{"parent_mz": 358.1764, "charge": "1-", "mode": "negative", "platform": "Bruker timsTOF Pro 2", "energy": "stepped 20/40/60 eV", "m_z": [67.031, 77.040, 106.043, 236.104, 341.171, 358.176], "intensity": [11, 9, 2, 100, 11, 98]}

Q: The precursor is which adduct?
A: [M-H]-
Q: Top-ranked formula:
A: C19H25N3O4
Q: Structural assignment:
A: COc1ccc(COCC(=O)NC2CC(Cn3cccn3)CC2O)cc1
